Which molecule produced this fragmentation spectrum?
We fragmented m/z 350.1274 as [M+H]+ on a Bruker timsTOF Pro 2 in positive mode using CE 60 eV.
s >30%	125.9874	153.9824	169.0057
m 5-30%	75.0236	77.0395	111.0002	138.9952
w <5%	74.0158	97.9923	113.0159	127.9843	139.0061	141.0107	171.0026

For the [M+H]+ case the neutral comes to 350.1274 - 1.0073 = 349.1201 Da.
The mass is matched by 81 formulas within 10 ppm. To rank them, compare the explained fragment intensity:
C12H17F2N5O5 +1.0 ppm, 100%
C14H23NO7S +1.7 ppm, 100%
C15H19N5O3S -2.1 ppm, 100%
C17H20ClN3O3 +2.3 ppm, 100%
C16H20N3O4P +2.8 ppm, 100%
Spectrum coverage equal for C17H20ClN3O3 and C12H17F2N5O5. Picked C17H20ClN3O3, +2.3 ppm, RDBE 9.
Explaining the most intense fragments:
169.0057 C8H6ClO2+, loss of C9H15N3O
141.0107 C7H6ClO+, loss of C10H15N3O2
138.9952 C7H4ClO+, loss of C10H17N3O2
113.0159 C6H6Cl+, loss of C11H15N3O3
111.0002 C6H4Cl+, loss of C11H17N3O3
77.0395 C6H5+, loss of C11H16ClN3O3; phenyl
75.0236 C6H3+, loss of C11H18ClN3O3
Pieces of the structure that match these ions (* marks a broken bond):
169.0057 *C(=O)c1c(Cl)cccc1OC
141.0107 *c1c(Cl)cccc1OC
138.9952 *c1c(Cl)cccc1OC
113.0159 *c1cccc(Cl)c1*
The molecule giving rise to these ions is COc1cccc(Cl)c1C(=O)NC1CCC(Cc2nnc(C)o2)C1 (C17H20ClN3O3).
